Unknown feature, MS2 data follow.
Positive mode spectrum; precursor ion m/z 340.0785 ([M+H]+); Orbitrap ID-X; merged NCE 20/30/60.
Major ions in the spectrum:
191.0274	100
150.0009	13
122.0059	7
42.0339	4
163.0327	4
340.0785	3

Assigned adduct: [M+H]+. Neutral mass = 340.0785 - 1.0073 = 339.0712 Da.
Q: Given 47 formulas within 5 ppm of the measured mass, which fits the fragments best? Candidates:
C8H16F3N3O6S +0.1 ppm, 94%
C14H17N3O3S2 +0.3 ppm, 100%
C12H11F2N7OS -0.5 ppm, 100%
C9H12F3N7O2S -3.8 ppm, 100%
Coverage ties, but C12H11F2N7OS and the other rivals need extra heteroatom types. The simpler C14H17N3O3S2 is right (+0.3 ppm; RDBE 8).
Major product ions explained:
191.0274 C9H7N2OS+, loss of C5H11NO2S
163.0327 C8H7N2S+, loss of C6H11NO3S
42.0339 C2H4N+, loss of C12H14N2O3S2
The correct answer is 4-(3-methanesulfonylpyrrolidine-1-carbonyl)-1-methyl-3-(thiophen-2-yl)-1H-pyrazole, C14H17N3O3S2, SMILES Cn1cc(C(=O)N2CCC(S(C)(=O)=O)C2)c(-c2cccs2)n1.
